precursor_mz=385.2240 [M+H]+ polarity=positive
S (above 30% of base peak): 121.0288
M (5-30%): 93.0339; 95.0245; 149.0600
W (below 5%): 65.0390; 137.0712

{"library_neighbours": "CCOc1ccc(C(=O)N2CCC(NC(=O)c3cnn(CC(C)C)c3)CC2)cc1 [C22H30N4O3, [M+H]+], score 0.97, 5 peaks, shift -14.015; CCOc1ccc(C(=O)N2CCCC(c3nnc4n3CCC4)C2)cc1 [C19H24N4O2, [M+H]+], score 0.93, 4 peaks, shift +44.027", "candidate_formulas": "C21H28N4O3 (+1.5 ppm), C18H34F2O4S (+5.6 ppm), C17H24N10O (+8.5 ppm), C18H30ClFN6 (-9.7 ppm); 58 CHNOPSFCl formulas within 10 ppm", "formula": "C21H28N4O3", "precursor_ion": "C21H29N4O3+", "fragments": "149.0600 C9H9O2+, 121.0288 C7H5O2+, 95.0245 C4H3N2O+, 93.0339 C6H5O+", "smiles": "C1(NC(=O)c2cnn(CCC)c2)CCN(C(=O)c2ccc(OCC)cc2)CC1", "instrument": "Bruker timsTOF Pro 2", "collision_energy": "60 eV", "ccs": "206.5"}
